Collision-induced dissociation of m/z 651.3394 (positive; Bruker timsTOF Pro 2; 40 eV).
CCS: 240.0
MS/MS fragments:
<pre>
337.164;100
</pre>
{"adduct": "[2M+Na]+", "formula": "C17H22N4O2", "fragments": "337.164 C17H22N4NaO2+"}
